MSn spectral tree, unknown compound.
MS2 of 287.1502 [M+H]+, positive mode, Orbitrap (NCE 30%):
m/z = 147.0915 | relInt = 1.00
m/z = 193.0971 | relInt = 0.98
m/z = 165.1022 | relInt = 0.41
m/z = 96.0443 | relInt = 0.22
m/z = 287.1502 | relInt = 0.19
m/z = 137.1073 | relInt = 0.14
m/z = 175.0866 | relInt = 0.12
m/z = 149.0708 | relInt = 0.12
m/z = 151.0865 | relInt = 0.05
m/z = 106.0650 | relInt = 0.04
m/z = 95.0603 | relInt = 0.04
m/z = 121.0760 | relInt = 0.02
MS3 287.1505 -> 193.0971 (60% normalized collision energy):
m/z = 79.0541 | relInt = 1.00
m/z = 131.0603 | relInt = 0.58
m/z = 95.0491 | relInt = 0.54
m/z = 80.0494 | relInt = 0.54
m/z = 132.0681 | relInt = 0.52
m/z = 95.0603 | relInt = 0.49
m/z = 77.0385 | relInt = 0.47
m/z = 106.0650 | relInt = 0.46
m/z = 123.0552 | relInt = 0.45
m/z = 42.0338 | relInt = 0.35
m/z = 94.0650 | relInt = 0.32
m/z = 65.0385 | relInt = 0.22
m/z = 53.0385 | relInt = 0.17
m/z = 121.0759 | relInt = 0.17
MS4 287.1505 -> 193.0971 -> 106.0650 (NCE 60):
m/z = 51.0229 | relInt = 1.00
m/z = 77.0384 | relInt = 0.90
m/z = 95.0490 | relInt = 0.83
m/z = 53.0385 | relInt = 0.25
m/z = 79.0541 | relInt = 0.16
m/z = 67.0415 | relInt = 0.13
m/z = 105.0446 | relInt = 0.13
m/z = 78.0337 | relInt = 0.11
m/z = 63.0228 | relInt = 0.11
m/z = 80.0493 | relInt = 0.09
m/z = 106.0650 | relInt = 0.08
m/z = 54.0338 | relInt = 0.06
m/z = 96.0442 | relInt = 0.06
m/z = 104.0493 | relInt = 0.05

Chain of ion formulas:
C15H19N4O2+ -(C5H6N2)-> C10H13N2O2+ -(C3H5NO2)-> C7H8N+
formula: C15H18N4O2
name: 1-methyl-3-(oxan-4-yl)-N-(pyridin-4-yl)-1H-pyrazole-4-carboxamide
smiles: Cn1cc(C(=O)Nc2ccncc2)c(C2CCOCC2)n1
